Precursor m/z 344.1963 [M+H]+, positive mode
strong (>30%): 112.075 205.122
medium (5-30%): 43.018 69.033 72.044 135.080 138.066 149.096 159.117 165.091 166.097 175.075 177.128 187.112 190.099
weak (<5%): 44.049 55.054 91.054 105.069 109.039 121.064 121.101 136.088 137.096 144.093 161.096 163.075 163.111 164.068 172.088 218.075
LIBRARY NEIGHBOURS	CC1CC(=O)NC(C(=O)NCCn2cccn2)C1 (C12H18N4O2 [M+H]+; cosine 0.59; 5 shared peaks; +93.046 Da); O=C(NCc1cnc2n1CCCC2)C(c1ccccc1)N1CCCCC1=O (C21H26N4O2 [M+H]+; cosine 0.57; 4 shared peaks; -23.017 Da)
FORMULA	C19H25N3O3
GROUPS	amide; phenol; benzene ring; pyrazole
SMILES	Cc1c(C)c2c(c(C)c1O)CCC(C)(C(=O)NCCn1cccn1)O2
INSTRUMENT	Orbitrap ID-X
COLLISION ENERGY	NCE 60
